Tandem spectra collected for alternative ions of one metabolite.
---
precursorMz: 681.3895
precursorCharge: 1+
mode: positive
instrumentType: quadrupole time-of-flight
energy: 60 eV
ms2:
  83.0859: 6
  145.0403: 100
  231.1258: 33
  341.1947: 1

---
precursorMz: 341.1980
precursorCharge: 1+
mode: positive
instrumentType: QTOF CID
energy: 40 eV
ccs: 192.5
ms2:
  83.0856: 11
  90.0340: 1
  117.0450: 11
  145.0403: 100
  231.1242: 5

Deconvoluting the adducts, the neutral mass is 340.1911 from 681.3895 as [2M+H]+, 340.1907 from 341.1980 as [M+H]+.
1. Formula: C19H24N4O2
2. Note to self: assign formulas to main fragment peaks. from the [M+H]+ precursor, 231.1242 C12H15N4O+, 145.0403 C8H5N2O+, 117.0450 C7H5N2+, 83.0856 C6H11+
3. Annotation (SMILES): O=C(c1ccc2[nH]cnc2c1)N1CCN(C(=O)C2CCCCC2)CC1
